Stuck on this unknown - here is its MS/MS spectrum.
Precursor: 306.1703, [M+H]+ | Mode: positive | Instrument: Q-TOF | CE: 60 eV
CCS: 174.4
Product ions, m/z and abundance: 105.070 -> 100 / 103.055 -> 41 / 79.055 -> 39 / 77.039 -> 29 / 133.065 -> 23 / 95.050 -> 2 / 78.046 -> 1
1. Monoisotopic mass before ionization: 305.1627
2. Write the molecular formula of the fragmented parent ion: C17H24NO4+
3. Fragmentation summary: 133.065 C9H9O+, 105.070 C8H9+, 103.055 C8H7+, 79.055 C6H7+, 77.039 C6H5+
4. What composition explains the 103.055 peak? C8H7+
5. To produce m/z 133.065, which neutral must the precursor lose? C8H15NO3
6. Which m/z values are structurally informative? 77.039 = phenyl
7. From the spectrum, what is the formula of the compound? C17H23NO4
8. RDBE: 7
9. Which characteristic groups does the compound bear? carboxylic acid, amide, benzene ring
10. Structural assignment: Cc1ccc(C)c(C(=O)NCC(C(=O)O)C2CCOCC2)c1
11. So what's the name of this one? 3-[(2,5-dimethylphenyl)formamido]-2-(oxan-4-yl)propanoic acid
